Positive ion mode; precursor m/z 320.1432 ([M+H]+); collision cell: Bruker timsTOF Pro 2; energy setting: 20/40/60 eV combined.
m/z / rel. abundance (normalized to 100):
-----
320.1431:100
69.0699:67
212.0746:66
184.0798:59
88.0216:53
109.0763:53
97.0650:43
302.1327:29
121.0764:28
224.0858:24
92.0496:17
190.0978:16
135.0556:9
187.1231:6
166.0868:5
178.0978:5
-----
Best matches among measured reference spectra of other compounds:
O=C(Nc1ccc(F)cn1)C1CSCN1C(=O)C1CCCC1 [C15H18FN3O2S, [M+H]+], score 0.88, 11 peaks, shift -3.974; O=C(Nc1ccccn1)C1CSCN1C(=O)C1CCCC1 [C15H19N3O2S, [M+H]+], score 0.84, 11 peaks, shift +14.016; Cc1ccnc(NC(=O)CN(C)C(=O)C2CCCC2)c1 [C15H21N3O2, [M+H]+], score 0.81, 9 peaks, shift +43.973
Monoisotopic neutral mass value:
319.1354
Formula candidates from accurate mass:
C16H18F5N (-0.1 ppm), C16H21N3O2S (+1.5 ppm), C9H18FN9OS (+6.3 ppm); 42 CHNOPSFCl formulas within 10 ppm
Which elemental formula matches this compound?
C16H21N3O2S
Can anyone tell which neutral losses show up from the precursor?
H2O (water) to 302.1327
Elucidated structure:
Cc1cccc(NC(=O)C2CSCN2C(=O)C2CCCC2)n1
